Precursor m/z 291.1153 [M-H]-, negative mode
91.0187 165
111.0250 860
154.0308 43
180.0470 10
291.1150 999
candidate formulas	C15H17FN2O3 (+0.9 ppm), C10H20F4N2OS (-2.3 ppm), C11H21F4O2P (+3.6 ppm), C15H20N2O2S (-6.8 ppm), C13H14F2N6 (-7.6 ppm); 30 CHNOPSFCl formulas within 10 ppm
formula	C15H17FN2O3
groups	amide, phenol, benzene ring, aryl fluoride
smiles	Cc1noc(C)c1CCCNC(=O)c1c(O)cccc1F
instrument	Bruker timsTOF Pro 2
collision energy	20/40/60 eV combined
ccs	167.7
